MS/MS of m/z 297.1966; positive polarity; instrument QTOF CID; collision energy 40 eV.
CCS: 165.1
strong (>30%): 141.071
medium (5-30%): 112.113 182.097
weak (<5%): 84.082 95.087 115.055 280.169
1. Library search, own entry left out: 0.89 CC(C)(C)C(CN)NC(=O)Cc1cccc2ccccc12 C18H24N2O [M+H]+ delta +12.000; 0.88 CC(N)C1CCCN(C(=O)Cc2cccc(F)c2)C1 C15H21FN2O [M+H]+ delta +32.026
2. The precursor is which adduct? [M+H]+
3. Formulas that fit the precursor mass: C19H24N2O (+1.6 ppm), C11H28N4O3S (+3.8 ppm), C17H29O2P (-4.0 ppm), C18H29ClO (-4.6 ppm), C13H29ClN2O3 (+9.0 ppm); 16 CHNOPSFCl formulas within 10 ppm
4. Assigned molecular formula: C19H24N2O
5. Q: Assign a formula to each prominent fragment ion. 182.097 C13H12N+, 141.071 C11H9+, 112.113 C7H14N+
6. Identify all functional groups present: amide; primary amine; benzene ring; piperidine
7. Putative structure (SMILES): CC(N)C1CCCN(C(=O)Cc2cccc3ccccc23)C1
